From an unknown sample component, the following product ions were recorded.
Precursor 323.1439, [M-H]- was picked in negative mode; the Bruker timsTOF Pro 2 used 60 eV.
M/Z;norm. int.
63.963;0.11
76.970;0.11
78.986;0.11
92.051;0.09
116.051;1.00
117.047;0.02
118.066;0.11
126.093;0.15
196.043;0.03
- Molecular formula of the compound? C16H24N2O3S
- Inferred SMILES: CC(NC(=O)CC(C)C1CC1)c1ccccc1NS(C)(=O)=O
